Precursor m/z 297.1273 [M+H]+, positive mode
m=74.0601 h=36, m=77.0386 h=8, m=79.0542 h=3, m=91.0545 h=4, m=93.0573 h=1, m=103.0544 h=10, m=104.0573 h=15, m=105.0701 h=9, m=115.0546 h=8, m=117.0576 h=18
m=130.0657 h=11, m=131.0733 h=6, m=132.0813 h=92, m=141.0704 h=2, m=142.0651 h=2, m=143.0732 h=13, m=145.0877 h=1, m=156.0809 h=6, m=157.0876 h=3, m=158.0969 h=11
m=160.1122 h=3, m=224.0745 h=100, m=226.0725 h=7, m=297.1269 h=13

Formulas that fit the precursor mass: C14H20N2O3S (+1.9 ppm), C15H13FN6 (+4.9 ppm), C11H18F2N2O5 (+5.6 ppm); 33 CHNOPSFCl formulas within 10 ppm
Based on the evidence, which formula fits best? C14H20N2O3S
Informative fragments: 77.0386 = phenyl
What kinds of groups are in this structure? amide, aniline nitrogen, sulfonamide, benzene ring
Structural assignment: CC(=O)N(C)C(C)c1cccc(N2CCCS2(=O)=O)c1
What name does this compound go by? N-{1-[3-(1,1-dioxo-1lambda6,2-thiazolidin-2-yl)phenyl]ethyl}-N-methylacetamide
Instrument: Bruker timsTOF Pro 2
Energy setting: stepped 20/40/60 eV
CCS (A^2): 161.6
